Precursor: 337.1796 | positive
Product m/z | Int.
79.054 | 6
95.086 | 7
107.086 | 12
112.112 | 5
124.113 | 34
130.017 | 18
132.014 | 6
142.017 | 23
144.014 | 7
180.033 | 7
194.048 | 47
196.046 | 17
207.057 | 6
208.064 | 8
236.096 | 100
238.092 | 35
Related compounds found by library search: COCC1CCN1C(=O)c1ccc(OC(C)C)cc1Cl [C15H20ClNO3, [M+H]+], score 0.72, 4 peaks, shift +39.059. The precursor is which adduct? [M+H]+. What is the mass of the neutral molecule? 336.1717. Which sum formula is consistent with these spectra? C17H25ClN4O. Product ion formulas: 236.096 C12H15ClN3+, 194.048 C9H9ClN3+, 142.017 C5H5ClN3+, 130.017 C4H5ClN3+, 124.113 C8H14N+. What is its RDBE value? 7. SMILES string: CCC(C)C(=O)NC1(C2CCN(c3ncc(Cl)cn3)CC2)CC1. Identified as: N-{1-[1-(5-chloropyrimidin-2-yl)piperidin-4-yl]cyclopropyl}-2-methylbutanamide. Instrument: Bruker timsTOF Pro 2. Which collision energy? 40 eV. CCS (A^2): 175.8.
